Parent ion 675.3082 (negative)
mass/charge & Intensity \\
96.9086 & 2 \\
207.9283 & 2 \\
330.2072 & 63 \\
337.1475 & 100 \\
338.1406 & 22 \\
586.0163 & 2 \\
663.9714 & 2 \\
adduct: [2M-H]-
formula: C15H22N4O5
instrument: Bruker timsTOF Pro 2
collision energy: 20 eV
ccs: 242.8
